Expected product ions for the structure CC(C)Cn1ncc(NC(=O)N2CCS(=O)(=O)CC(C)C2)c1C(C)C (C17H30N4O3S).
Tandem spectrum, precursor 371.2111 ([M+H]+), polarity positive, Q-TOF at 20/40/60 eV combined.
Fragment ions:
high (above 30% of base peak) at m/z 152.082, 208.145, 371.213.
mid (5-30%) at m/z 110.035, 164.075.
low (below 5%) at m/z 81.001, 135.048, 166.098.
